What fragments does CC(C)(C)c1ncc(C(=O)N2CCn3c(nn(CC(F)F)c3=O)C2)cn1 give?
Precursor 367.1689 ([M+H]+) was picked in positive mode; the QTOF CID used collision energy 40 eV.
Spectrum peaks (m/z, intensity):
# peak_mz, height
82.0293, 41
111.0924, 31
121.0767, 9
122.0609, 7
122.0843, 10
135.0928, 11
149.0832, 14
163.0877, 38
165.1033, 62
203.0744, 9
256.1010, 17
257.0880, 16
284.0960, 23
294.0803, 6
352.1453, 10
367.1697, 100
Ion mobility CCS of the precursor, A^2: 179.9
